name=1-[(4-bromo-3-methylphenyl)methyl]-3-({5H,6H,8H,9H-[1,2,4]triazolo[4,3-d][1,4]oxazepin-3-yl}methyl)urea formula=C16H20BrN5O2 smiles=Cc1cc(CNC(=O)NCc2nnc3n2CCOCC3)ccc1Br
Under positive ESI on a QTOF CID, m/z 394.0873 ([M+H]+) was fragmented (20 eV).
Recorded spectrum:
{"peak_mz": [96.057,152.082,169.108,195.088,394.087],
 "intensity": [2,16,100,49,31]}
Collision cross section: 243.9
